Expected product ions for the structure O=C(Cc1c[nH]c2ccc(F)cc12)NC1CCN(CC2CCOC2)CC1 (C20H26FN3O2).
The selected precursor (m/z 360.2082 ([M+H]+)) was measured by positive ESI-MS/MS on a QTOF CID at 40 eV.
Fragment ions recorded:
[70.066, 2] C4H8N+,
[96.081, 3] C6H10N+,
[98.097, 100] C6H12N+,
[148.056, 58] C9H7FN+,
[166.123, 2] C10H16NO+,
[168.139, 8] C10H18NO+,
[176.051, 3] C10H7FNO+,
[185.166, 3] C10H21N2O+,
[245.109, 4] C14H14FN2O+,
[259.125, 16] C15H16FN2O+,
[360.210, 18] C20H27FN3O2+
Collision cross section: 186.0
